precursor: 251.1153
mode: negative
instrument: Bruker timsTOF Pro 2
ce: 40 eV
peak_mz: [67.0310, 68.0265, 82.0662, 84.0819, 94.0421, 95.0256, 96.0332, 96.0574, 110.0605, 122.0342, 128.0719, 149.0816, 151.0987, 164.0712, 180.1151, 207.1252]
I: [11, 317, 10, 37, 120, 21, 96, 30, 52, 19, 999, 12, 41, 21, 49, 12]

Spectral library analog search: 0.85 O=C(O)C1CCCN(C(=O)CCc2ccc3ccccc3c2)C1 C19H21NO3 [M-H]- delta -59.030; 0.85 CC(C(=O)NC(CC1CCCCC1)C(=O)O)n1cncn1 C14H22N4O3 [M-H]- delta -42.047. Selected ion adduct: [M-H]-. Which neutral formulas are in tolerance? C11H16N4O3 (+1.3 ppm), C11H24O2S2 (+3.2 ppm), C10H21ClN2O3 (-5.9 ppm), C9H13FN8 (-8.5 ppm); 11 CHNOPSFCl formulas within 10 ppm. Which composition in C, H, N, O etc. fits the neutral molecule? C11H16N4O3. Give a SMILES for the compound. CC(C(=O)N1CCCCC1C(=O)O)n1cncn1.
